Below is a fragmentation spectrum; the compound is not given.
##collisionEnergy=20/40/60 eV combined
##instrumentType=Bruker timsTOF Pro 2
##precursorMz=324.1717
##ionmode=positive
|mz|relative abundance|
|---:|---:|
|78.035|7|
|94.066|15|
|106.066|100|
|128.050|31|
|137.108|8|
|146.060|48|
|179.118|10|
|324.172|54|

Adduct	[M+H]+
Formula	C19H21N3O2
Rdbe	11
Groups	amide; lactam; benzene ring; pyridine
Smiles	C(=O)(CC1CC(=O)Nc2ccccc21)N(C)CCc1ccccn1
Name	N-methyl-2-(2-oxo-1,2,3,4-tetrahydroquinolin-4-yl)-N-[2-(pyridin-2-yl)ethyl]acetamide
